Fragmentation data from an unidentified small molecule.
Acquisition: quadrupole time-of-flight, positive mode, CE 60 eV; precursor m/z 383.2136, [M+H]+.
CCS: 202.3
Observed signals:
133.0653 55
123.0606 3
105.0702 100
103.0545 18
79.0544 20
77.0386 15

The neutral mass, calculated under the [M+H]+ assumption, is 383.2136 - 1.0073 = 382.2063 Da.
55 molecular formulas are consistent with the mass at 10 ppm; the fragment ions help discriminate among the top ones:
C23H27FN2O2 +1.7 ppm, 100%
C15H26N8O4 -3.6 ppm, 100%
C18H25F3N6 -7.7 ppm, 100%
The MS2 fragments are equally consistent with C23H27FN2O2 and with C15H26N8O4; C23H27FN2O2 is the formula (+1.7 ppm, RDBE 11).
With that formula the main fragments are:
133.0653 C9H9O+, loss of C14H19FN2O
105.0702 C8H9+, loss of C15H19FN2O2
103.0545 C8H7+, loss of C15H21FN2O2
79.0544 C6H7+, loss of C17H21FN2O2
77.0386 C6H5+, loss of C17H23FN2O2; phenyl
Fragment-to-structure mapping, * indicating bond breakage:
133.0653 *C(=O)c1cc(C)cc(C)c1
105.0702 *c1cc(C)cc(C)c1
103.0545 *c1cc(C)cc(C)c1
79.0544 *c1cccc(*)c1
Final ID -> Cc1cc(C)cc(C(=O)N2CCCC(C(=O)NC(C)c3cccc(F)c3)C2)c1 | C23H27FN2O2
